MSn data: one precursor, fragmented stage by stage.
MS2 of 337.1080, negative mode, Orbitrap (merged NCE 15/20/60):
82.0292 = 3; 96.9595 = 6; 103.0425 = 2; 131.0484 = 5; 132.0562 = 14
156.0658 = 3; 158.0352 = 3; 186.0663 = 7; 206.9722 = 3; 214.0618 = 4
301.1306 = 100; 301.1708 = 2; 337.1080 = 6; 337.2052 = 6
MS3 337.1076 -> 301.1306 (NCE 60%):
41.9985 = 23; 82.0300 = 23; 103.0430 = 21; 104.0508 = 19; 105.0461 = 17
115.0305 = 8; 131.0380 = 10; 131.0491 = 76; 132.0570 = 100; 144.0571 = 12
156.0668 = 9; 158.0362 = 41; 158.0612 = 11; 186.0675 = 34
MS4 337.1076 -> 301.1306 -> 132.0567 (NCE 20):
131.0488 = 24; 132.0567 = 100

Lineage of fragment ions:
C15H18ClN4O3- -(ClH)-> C15H17N4O3- -(C8H11NO3)-> C7H6N3-
- Which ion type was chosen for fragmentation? [M+Cl]-
- Neutral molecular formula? C15H18N4O3
- Best-matching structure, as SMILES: COCCN1CC(C(=O)Nc2ccc3[nH]ncc3c2)CC1=O
